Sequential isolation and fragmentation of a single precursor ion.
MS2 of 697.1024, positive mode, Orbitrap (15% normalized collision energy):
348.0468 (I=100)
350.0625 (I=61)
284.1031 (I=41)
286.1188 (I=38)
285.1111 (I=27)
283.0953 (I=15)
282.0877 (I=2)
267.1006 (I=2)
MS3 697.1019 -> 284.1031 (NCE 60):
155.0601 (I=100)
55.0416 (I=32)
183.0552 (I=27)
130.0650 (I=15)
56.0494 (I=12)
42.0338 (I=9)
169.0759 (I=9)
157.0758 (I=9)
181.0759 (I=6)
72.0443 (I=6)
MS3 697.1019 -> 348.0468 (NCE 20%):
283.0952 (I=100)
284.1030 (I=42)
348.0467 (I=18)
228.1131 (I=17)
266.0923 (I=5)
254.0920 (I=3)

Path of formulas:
C30H29N6O6S4+ -(C15H15N3O3S2)-> C15H14N3O3S2+
Adduct	[M+H]+
Formula	C30H28N6O6S4
Class	Indoles and derivatives
Smiles	CN1C(=O)C23CC4(C56CC78SSC(CO)(C(=O)N7C5Nc5ccccc56)N(C)C8=O)c5ccccc5NC4N2C(=O)C1(CO)SS3
Name	Chaetocin
